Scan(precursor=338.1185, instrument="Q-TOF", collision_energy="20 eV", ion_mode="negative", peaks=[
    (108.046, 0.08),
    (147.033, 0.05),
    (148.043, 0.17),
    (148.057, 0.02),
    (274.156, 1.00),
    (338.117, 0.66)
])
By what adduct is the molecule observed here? [M-H]-. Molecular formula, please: C15H21N3O4S. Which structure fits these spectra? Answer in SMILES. C1CCC(NS(=O)(=O)C2CN(C(=O)c3ccc(OC)nc3)C2)C1. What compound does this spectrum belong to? N-cyclopentyl-1-(6-methoxypyridine-3-carbonyl)azetidine-3-sulfonamide.
